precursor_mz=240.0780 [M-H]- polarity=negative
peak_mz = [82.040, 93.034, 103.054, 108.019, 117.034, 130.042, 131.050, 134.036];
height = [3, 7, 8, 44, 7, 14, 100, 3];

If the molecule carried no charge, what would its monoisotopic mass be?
241.0851
Candidate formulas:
C13H11N3O2 (+0.6 ppm), C8H12ClN7 (+4.2 ppm), C8H11F4N3O (+6.0 ppm), C7H16ClN3O4 (+9.7 ppm), C5H16ClN7S (-9.8 ppm); 14 CHNOPSFCl formulas within 10 ppm
Molecular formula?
C13H11N3O2
Which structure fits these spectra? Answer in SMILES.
O=C(Nc1cc[nH]n1)C1=Cc2ccccc2OC1
MS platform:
Bruker timsTOF Pro 2
Which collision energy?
40 eV
Collision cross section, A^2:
152.4
